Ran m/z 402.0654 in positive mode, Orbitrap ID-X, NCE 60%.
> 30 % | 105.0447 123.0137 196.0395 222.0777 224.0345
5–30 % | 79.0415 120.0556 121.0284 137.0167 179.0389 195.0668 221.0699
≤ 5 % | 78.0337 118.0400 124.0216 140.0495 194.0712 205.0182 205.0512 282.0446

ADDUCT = [M+H]+
FORMULA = C20H11N5O3S
SMILES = N=C1C(=Cc2coc3ccccc3c2=O)C(=O)N=C2SC(c3ccncc3)=NN12
